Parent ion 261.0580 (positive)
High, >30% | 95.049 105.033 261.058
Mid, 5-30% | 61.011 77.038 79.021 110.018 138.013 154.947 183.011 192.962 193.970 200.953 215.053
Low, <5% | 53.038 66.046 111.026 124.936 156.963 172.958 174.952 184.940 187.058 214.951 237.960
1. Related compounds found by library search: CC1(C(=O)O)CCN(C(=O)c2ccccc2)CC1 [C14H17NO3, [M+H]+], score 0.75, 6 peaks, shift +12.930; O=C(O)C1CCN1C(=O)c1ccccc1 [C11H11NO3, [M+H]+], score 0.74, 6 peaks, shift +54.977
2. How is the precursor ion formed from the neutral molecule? [M+H]+
3. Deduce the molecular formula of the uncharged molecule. C14H12O3S
4. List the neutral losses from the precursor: CH2O2 (formic acid (or H2O + CO)) to 215.053, C6H6 (benzene) to 183.011
5. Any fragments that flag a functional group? 105.033 = benzoyl, 77.038 = phenyl
6. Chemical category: Organooxygen compounds / Carbonyl compounds
7. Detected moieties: carboxylic acid; ketone; benzene ring; thiophene
8. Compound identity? tiaprofenic acid
9. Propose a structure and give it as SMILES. CC(C(=O)O)c1ccc(C(=O)c2ccccc2)s1
10. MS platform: Orbitrap ID-X
11. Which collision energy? NCE 20/30/60 merged
